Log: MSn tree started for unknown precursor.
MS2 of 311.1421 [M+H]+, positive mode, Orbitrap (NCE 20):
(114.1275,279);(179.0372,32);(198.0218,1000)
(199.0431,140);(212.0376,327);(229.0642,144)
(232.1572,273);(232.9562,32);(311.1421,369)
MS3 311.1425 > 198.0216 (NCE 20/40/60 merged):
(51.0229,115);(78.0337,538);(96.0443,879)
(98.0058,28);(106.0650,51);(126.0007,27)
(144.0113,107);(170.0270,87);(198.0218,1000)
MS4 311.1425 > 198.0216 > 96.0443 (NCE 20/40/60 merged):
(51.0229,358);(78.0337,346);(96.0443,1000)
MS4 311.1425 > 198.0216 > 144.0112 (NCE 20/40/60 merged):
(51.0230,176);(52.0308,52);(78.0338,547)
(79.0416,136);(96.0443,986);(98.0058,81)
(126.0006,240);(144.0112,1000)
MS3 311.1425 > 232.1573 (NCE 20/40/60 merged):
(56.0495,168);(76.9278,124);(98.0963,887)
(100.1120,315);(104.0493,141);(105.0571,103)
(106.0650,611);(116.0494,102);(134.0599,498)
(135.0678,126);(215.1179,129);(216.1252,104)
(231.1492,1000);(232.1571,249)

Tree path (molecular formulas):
C15H23N2O3S+ -(C7H15N)-> C8H8NO3S+ -(C3H2O2S)-> C5H6NO+
C15H23N2O3S+ -(C7H15N)-> C8H8NO3S+ -(C3H2O)-> C5H6NO2S+
Question: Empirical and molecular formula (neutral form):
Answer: C15H22N2O3S
Question: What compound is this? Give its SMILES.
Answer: CC(C(=O)N(C)C1CCCCC1)S(=O)(=O)c1ccccn1
